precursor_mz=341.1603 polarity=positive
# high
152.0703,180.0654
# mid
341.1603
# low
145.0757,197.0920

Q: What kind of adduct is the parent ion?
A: [M+H]+
Q: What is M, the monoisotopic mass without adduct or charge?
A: 340.1535
Q: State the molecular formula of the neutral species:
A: C18H20N4O3
Q: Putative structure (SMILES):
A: COc1cn(CC(=O)NCCc2nc3ccccc3[nH]2)c(C)cc1=O
Q: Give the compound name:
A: EiM08-43218
Q: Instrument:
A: Orbitrap ID-X
Q: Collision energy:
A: NCE 20/30/60 merged
